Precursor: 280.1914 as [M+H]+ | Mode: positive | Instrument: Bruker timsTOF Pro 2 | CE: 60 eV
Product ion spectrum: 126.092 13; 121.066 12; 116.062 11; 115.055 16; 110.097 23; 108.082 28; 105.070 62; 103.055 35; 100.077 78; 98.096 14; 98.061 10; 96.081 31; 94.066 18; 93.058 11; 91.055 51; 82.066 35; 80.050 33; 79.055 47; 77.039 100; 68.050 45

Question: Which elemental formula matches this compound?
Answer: C16H25NO3
Question: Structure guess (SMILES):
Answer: COC1CC(CO)N(CCOc2cc(C)ccc2C)C1
